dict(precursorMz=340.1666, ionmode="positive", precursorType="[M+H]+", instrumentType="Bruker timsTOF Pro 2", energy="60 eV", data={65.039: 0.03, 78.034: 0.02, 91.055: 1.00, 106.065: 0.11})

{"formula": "C19H21N3O3", "smiles": "C(c1ccccc1)N1C(=O)COCC1C(=O)NCCc1ccccn1", "name": "4-benzyl-5-oxo-N-[2-(pyridin-2-yl)ethyl]morpholine-3-carboxamide"}
